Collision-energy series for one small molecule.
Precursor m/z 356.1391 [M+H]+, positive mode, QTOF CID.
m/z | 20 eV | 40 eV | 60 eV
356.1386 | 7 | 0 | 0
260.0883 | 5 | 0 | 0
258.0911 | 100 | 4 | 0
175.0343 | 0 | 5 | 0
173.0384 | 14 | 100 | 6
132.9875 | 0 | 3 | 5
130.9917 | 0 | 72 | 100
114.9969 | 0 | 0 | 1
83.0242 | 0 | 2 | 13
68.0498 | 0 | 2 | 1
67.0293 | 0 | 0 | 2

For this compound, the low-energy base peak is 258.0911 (C10H16N3O3S+) and the high-energy base peak is 130.9917 (C3H3N2O2S+).
1. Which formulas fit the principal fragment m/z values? 258.0911 C10H16N3O3S+; 130.9917 C3H3N2O2S+; 83.0242 C3H3N2O+
2. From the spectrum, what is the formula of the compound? C14H21N5O4S
3. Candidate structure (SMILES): CCc1noc(C2CC(O)CN2S(=O)(=O)c2cnn(C(C)C)c2)n1
